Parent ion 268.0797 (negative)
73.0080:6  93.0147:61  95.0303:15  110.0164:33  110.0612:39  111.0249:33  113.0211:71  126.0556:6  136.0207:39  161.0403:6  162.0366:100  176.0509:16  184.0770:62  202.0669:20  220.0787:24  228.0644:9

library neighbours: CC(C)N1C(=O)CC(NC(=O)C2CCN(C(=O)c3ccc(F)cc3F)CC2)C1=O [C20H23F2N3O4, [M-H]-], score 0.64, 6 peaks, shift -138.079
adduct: [M-H]-
formula: C13H13F2NO3
fragments: 184.0770 C12H10NO-; 162.0366 C9H5FNO-; 113.0211 C6H3F2-
smiles: CC1(C(=O)O)CCCN1C(=O)c1ccc(F)cc1F
instrument: Bruker timsTOF Pro 2
collision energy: 40 eV
ccs: 155.7
